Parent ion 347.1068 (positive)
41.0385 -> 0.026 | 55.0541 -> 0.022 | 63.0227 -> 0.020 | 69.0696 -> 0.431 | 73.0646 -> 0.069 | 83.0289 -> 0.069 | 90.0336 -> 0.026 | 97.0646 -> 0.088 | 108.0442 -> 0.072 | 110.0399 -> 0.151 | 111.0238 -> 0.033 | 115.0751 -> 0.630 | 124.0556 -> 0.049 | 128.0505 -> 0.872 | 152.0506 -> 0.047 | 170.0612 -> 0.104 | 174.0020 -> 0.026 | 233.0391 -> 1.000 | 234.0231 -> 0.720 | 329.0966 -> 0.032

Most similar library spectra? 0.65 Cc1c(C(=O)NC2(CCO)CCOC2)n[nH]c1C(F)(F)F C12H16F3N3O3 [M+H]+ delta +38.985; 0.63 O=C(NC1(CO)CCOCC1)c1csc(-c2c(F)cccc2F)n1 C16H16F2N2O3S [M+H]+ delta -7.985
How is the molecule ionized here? [M+H]+
Formulas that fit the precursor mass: C25H14O2 (+0.4 ppm), C14H19FN2O5S (-1.0 ppm), C16H23ClO4S (-3.0 ppm), C12H16ClF5N4 (+3.3 ppm); 47 CHNOPSFCl formulas within 5 ppm
What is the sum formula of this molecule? C14H19FN2O5S
Main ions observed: 233.0391 C8H10FN2O3S+, 152.0506 C8H7FNO+, 124.0556 C7H7FN+, 115.0751 C6H11O2+, 110.0399 C6H5FN+, 97.0646 C6H9O+, 73.0646 C4H9O+, 69.0696 C5H9+
MS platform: Orbitrap ID-X
Collision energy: merged NCE 15/20/60
